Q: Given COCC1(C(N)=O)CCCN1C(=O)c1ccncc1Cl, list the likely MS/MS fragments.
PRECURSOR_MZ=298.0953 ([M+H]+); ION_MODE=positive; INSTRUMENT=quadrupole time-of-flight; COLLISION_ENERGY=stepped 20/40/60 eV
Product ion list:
strong (>30%): 114.011 298.096
medium (5-30%): 78.035 82.066 113.003 114.092 139.990
weak (<5%): 80.050 111.995 112.076 140.998 157.097
